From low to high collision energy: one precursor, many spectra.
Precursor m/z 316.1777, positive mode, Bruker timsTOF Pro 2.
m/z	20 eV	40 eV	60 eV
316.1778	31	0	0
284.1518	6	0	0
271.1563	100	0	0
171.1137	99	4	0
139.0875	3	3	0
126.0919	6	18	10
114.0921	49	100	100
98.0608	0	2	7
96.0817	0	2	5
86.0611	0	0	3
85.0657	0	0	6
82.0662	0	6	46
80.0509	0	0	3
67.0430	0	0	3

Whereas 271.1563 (C15H19N4O+) is the most intense fragment under gentle conditions, 114.0921 (C6H12NO+) prevails under harsh ones.
- Adduct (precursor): [M+H]+
- Major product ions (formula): 271.1563 C15H19N4O+, 171.1137 C8H15N2O2+, 126.0919 C7H12NO+, 114.0921 C6H12NO+, 82.0662 C5H8N+
- Determine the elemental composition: C16H21N5O2
- Give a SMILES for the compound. O=C(N)C1(COC)CCCN1Cc1ncnn1-c1ccccc1
